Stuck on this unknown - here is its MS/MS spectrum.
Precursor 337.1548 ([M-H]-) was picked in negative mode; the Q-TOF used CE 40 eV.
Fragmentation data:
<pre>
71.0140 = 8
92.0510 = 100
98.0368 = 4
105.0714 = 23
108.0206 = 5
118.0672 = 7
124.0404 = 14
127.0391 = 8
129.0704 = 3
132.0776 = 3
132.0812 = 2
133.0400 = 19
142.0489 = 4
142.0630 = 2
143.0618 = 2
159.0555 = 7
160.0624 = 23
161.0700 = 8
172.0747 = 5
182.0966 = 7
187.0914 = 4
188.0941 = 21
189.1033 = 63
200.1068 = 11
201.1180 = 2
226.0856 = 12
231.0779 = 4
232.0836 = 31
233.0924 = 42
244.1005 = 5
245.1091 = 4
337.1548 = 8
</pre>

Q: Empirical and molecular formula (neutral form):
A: C20H22N2O3
Q: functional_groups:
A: carboxylic acid; amide; benzene ring; pyridine
Q: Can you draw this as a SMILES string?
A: Cc1ccccc1CN(Cc1ccccn1)C(=O)C1CC(C(=O)O)C1
